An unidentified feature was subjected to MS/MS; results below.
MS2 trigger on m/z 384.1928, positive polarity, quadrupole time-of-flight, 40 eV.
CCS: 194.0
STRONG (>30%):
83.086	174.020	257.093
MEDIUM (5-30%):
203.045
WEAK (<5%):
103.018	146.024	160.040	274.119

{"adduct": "[M+H]+", "neutral_mass": "383.1845", "precursor_ion": "C21H26N3O4+", "formula": "C21H25N3O4", "rdbe": "11", "groups": "amide, imide, benzene ring, piperidine", "smiles": "O=C1NC(=O)c2cc(C(=O)N3CCC(NC(=O)C4CCCCC4)CC3)ccc21"}
